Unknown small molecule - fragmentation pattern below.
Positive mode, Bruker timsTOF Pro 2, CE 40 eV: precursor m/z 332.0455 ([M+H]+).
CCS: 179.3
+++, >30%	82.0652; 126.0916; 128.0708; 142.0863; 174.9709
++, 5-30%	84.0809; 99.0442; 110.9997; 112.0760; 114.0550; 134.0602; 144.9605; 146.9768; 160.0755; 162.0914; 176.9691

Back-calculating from [M+H]+, 332.0455 - 1.0073 yields a neutral mass of 331.0382 Da.
10 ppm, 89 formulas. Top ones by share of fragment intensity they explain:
C14H15Cl2NO4 +1.2 ppm, 95%
C11H14N3O5PS -2.9 ppm, 97%
C12H14ClN3O4S -3.4 ppm, 97%
C10H13ClF3N3O2S +4.0 ppm, 97%
Tie-break: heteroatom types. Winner C14H15Cl2NO4 (+1.2 ppm, RDBE 7); runner-up C11H14N3O5PS needs more element kinds.
Interpretation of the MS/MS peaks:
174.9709 C7H5Cl2O+, loss of C7H11NO3
142.0863 C7H12NO2+, loss of C7H4Cl2O2
128.0708 C6H10NO2+, loss of C8H6Cl2O2
126.0916 C7H12NO+, loss of C7H4Cl2O3
82.0652 C5H8N+, loss of C9H8Cl2O4
Substructure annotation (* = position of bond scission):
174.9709 *COc1cc(Cl)cc(Cl)c1
142.0863 *OCC(=O)N1CCC(*)CC1
128.0708 *N1CCC(C(=O)O)CC1
126.0916 *CC(=O)N1CCC(*)CC1
This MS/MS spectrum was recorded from O=C(O)C1CCN(C(=O)COc2cc(Cl)cc(Cl)c2)CC1, which has the formula C14H15Cl2NO4.
